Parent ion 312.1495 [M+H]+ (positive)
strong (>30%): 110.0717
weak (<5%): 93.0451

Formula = C13H21N5O2S
Smiles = CCn1cc(S(=O)(=O)Nc2n[nH]c(C)c2CC(C)C)cn1
Name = 1-ethyl-N-[5-methyl-4-(2-methylpropyl)-1H-pyrazol-3-yl]-1H-pyrazole-4-sulfonamide
Instrument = Bruker timsTOF Pro 2
Collision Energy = 60 eV
Ccs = 172.0
